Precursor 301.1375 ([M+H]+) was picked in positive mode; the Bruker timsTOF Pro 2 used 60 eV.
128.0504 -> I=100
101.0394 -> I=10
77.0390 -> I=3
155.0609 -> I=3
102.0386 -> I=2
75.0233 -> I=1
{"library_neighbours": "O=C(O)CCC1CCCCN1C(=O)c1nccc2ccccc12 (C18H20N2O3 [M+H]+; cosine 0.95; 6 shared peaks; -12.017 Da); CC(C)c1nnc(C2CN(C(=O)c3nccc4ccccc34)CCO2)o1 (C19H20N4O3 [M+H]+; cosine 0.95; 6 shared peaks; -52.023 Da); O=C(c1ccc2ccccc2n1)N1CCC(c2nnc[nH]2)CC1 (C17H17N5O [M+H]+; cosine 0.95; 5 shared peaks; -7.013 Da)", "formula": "C17H20N2OS", "fragments": "128.0504 C9H6N+, 77.0390 C6H5+", "diagnostic_ions": "77.0390 = phenyl", "smiles": "CC1(C)CCN(C(=O)c2ccc3ccccc3n2)CCS1"}
